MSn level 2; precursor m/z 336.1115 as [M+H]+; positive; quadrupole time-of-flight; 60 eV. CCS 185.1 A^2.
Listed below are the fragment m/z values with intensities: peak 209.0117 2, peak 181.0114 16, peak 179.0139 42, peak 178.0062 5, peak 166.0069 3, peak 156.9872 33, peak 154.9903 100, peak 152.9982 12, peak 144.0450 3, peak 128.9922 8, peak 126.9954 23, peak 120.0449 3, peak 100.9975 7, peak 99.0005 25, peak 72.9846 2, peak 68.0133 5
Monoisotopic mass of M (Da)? 335.1037
What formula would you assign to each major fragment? 178.0062 C9H5ClNO+; 126.9954 C6H4ClO+; 99.0005 C5H4Cl+; 68.0133 C3H2NO+
Note: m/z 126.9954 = C6H4ClO+
The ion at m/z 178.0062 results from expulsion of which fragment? C7H14N2O2
Molecular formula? C16H18ClN3O3
Enter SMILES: O=C(Cc1noc(-c2ccc(O)c(Cl)c2)n1)NC1CCCCC1
What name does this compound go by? 2-[5-(3-chloro-4-hydroxyphenyl)-1,2,4-oxadiazol-3-yl]-N-cyclohexylacetamide
